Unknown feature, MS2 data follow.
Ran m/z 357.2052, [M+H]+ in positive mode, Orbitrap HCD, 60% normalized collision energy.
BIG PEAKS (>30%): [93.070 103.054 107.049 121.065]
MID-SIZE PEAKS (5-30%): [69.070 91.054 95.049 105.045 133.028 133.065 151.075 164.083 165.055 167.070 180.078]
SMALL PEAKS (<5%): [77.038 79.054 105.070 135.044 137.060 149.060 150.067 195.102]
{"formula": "C22H28O4", "smiles": "COc1cc(CCc2ccc(OCC=C(C)C)cc2)cc(OC)c1OC"}
